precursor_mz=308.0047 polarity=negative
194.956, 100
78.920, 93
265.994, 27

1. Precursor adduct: [M-H]-
2. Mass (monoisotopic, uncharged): 309.0113
3. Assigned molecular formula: C12H12BrN3O2
4. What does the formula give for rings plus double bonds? 8
5. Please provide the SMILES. c1(Br)ccc(NC(=O)C(C)NC(C)=O)cc1C#N
6. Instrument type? Bruker timsTOF Pro 2
7. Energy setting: 40 eV
8. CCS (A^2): 162.9
